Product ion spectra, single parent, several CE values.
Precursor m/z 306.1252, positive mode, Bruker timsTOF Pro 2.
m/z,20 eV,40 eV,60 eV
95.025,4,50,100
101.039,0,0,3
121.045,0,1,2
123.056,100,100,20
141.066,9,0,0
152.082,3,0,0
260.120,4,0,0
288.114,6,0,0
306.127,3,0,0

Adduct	[M+H]+
Formula	C15H16FN3O3
Smiles	CCn1cc(C(=O)NCC(C(=O)O)c2ccc(F)cc2)cn1
Name	3-[(1-ethyl-1H-pyrazol-4-yl)formamido]-2-(4-fluorophenyl)propanoic acid
